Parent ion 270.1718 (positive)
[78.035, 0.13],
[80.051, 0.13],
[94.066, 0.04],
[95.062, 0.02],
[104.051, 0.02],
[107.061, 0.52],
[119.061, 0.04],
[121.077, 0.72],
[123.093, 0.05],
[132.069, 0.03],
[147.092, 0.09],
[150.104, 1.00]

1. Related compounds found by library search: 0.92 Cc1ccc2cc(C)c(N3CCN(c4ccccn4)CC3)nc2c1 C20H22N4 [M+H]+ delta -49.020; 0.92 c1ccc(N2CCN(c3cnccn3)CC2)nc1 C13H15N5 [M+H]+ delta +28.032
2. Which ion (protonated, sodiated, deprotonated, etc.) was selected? [M+H]+
3. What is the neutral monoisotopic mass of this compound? 269.1640
4. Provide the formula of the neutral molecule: C15H19N5
5. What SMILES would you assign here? Cc1cnc(C)c(N2CCN(c3ccccn3)CC2)n1
6. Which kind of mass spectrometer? Bruker timsTOF Pro 2
7. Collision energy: 40 eV
8. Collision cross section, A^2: 166.7
